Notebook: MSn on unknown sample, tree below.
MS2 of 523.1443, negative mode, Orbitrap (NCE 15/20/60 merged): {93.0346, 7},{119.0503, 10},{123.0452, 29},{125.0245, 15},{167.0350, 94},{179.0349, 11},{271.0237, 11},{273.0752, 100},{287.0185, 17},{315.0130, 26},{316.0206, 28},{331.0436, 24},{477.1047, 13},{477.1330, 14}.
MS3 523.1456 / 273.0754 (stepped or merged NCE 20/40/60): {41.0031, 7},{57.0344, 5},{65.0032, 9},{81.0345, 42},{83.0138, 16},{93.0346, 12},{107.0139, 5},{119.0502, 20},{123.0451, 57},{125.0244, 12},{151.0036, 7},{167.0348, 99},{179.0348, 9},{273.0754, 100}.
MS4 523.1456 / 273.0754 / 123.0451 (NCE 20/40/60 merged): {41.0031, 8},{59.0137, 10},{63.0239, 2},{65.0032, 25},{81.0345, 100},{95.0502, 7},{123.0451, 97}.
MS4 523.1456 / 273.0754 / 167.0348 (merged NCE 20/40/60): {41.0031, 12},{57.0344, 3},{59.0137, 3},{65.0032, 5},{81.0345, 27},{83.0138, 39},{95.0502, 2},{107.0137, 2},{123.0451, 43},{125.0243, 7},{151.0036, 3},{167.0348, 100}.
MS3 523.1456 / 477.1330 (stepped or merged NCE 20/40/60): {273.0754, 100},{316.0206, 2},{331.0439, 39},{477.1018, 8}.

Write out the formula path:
C24H27O13-, minus C9H14O8 gives C15H13O5-, minus C8H6O3 gives C7H7O2-
C24H27O13-, minus C9H14O8 gives C15H13O5-, minus C7H6O gives C8H7O4-
{"adduct": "[M+HCOO]-", "formula": "C23H26O11", "class": "Flavonoid glycosides", "smiles": "C(=O)(CCc1ccc(O)cc1)c1c(O)cc(O)cc1OC1OC(COC(C)=O)C(O)C(O)C1O", "name": "1-[2-(6-O-Acetyl-beta-D-glucopyranosyloxy)-4,6-dihydroxyphenyl]-3-(4-hydroxyphenyl)-1-propanone"}
